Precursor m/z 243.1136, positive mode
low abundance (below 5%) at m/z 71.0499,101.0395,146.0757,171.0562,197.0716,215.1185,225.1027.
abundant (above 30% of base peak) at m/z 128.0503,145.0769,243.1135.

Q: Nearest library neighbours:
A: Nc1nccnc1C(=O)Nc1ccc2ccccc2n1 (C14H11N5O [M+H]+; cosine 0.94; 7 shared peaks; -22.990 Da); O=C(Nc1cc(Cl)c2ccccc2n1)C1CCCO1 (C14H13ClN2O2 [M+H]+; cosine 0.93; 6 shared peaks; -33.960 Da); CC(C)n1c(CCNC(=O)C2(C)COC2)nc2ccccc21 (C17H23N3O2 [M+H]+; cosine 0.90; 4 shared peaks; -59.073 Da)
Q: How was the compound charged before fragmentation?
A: [M+H]+
Q: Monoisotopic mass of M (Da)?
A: 242.1055
Q: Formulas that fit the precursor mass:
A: C6H16ClFN6O (+2.1 ppm), C14H14N2O2 (+3.3 ppm), C13H19ClO2 (-4.3 ppm), C6H19ClN6S (-7.1 ppm), C9H20FO4P (-8.3 ppm); 17 CHNOPSFCl formulas within 10 ppm
Q: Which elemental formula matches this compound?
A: C14H14N2O2
Q: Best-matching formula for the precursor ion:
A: C14H15N2O2+
Q: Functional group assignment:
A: amide; benzene ring; pyridine
Q: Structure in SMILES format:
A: c1(NC(=O)C2CCCO2)ccc2ccccc2n1
Q: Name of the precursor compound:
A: N-(quinolin-2-yl)oxolane-2-carboxamide
Q: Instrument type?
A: Bruker timsTOF Pro 2
Q: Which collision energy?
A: 20/40/60 eV combined
Q: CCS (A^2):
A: 153.0
